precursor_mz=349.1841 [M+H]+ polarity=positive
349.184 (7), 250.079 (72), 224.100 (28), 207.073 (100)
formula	C18H22F2N4O
rdbe	9
groups	urea, benzene ring, imidazole, aryl fluoride
smiles	C(NC(=O)NC(c1ccc(F)c(F)c1)c1nccn1C)C1CCCC1
instrument	Bruker timsTOF Pro 2
collision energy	20 eV
ccs	185.6
